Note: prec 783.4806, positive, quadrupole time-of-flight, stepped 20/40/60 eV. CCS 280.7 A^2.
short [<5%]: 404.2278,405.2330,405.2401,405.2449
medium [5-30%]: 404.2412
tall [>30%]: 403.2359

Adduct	[2M+Na]+
Formula	C24H32N2O2
Fragments	403.2359 C24H32N2NaO2+
